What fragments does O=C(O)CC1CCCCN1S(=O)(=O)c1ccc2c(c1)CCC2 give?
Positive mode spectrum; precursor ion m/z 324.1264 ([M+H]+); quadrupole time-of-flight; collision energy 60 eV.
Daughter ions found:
Strong, >30%: 91.055 [C7H7+], 115.055 [C9H7+], 117.071 [C9H9+]
Medium, 5-30%: 84.081 [C5H10N+]
Weak, <5%: 135.082
